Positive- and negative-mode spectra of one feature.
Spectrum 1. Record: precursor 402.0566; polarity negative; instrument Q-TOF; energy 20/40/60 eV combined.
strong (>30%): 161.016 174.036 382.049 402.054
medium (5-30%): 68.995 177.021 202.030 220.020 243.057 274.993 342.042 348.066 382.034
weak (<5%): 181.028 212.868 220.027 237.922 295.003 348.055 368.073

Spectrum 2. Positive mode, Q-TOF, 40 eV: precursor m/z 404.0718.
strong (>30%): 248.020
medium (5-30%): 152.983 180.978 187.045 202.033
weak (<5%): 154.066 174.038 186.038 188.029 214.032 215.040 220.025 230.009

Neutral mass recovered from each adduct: 403.0639 from 402.0566 as [M-H]-; 403.0645 from 404.0718 as [M+H]+.
FORMULA	C16H16F3N3O2S2
FRAGMENTS	from the [M-H]- precursor, 382.049 C16H14F2N3O2S2-; 348.066 C16H15FN3OS2-; 274.993 C10H6F3N2S2-; 68.995 CF3-
SMILES	O=C(CNC(=O)c1c(-n2cccc2)sc2c1CCSC2)NCC(F)(F)F
